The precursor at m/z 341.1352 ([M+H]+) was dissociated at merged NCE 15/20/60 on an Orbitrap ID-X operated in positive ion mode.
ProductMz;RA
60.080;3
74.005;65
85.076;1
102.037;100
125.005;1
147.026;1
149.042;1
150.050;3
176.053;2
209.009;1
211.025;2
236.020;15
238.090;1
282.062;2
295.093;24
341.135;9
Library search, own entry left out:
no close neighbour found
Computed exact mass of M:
340.1279
Formulas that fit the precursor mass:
C16H24N2O2S2 (0.0 ppm), C15H26ClFO3S (+1.2 ppm), C16H19ClF2N4 (+3.8 ppm), C10H22Cl2N8O (-4.2 ppm); 35 CHNOPSFCl formulas within 5 ppm
Anyone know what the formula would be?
C16H24N2O2S2
Groups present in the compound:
ester; thiophene
What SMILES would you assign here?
CCOC(=O)c1c(NC(=S)N(C)CC)sc2c1C(C)CCC2
